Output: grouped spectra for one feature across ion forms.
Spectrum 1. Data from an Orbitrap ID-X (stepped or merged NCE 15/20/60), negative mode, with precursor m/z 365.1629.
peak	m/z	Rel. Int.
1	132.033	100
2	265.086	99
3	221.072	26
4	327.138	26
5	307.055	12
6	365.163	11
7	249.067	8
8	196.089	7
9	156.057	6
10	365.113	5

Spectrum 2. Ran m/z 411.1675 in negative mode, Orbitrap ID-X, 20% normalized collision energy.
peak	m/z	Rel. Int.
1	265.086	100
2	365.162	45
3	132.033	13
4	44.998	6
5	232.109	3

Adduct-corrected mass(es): 366.1702 from 365.1629 as [M-H]-, 366.1693 from 411.1675 as [M+HCOO]-.
Elemental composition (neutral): C20H22N4O3
Major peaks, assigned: from the [M-H]- precursor, 249.067 C15H9N2O2-; 132.033 C7H4N2O-
SMILES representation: O=C(NCc1ccccc1)Nc1ccc2onc(CN3CCOCC3)c2c1
